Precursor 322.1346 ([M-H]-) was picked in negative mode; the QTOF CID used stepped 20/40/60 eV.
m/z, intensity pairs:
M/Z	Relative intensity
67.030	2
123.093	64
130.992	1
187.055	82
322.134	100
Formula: C14H21N5O2S
Smiles: c1(NS(=O)(=O)c2cnn(C(C)(C)C)c2)[nH]nc(C2CC2)c1C
Name: 1-tert-butyl-N-(3-cyclopropyl-4-methyl-1H-pyrazol-5-yl)-1H-pyrazole-4-sulfonamide
